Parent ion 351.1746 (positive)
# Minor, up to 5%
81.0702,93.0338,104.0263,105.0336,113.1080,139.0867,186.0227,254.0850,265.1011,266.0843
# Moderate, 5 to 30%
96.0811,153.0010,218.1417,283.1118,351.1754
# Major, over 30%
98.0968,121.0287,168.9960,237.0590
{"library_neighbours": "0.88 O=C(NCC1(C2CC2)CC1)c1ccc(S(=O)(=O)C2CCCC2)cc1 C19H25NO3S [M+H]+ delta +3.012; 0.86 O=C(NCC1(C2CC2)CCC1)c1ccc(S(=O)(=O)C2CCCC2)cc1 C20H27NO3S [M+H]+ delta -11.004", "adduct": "[M+H]+", "formula": "C18H26N2O3S", "fragments": "283.1118 C13H19N2O3S+; 237.0590 C12H13O3S+; 218.1417 C13H18N2O+; 186.0227 C7H8NO3S+; 168.9960 C7H5O3S+; 153.0010 C7H5O2S+; 98.0968 C6H12N+; 96.0811 C6H10N+", "groups": "amide; sulfone; secondary amine; benzene ring; pyrrolidine", "smiles": "O=C(NCCC1CCNC1)c1ccc(S(=O)(=O)C2CCCC2)cc1", "instrument": "Bruker timsTOF Pro 2", "collision_energy": "40 eV", "ccs": "196.7"}
